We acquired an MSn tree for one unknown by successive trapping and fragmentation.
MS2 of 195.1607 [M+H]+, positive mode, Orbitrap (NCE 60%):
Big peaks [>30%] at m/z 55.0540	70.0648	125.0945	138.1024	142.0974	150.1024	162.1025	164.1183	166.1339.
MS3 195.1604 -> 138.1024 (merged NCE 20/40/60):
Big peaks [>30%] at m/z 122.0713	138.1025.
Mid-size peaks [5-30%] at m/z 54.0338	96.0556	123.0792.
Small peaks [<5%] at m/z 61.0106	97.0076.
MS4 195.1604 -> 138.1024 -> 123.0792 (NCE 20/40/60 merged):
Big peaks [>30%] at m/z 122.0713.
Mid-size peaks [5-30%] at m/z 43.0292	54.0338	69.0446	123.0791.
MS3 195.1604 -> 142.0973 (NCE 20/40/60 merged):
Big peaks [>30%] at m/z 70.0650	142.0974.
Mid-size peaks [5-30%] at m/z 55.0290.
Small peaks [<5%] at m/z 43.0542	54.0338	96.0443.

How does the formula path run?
C10H19N4+ -(C3H7N)-> C7H12N3+ -(CH3)-> C6H9N3+
Provide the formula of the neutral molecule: C10H18N4
Annotated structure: CC(C)c1nnc2n1CC(CN)CC2
